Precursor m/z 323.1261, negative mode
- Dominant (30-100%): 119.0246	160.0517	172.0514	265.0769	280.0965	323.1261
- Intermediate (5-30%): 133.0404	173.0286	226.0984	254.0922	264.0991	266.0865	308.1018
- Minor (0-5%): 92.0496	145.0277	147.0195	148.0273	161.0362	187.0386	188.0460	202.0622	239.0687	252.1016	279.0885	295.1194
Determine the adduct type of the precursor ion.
[M-H]-
Exact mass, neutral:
324.1335
Best-fit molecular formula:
C16H16N6O2
Top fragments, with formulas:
308.1018 C15H12N6O2-; 172.0514 C9H6N3O-; 160.0517 C8H6N3O-; 133.0404 C7H5N2O-; 119.0246 C6H3N2O-
Which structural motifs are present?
amide, methoxy, benzene ring, pyridine
Assigned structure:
COc1ccc(NC(=O)c2ccc(C)nc2)cc1-n1nnnc1C
Instrument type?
Bruker timsTOF Pro 2
Which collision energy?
stepped 20/40/60 eV
CCS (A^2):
193.3
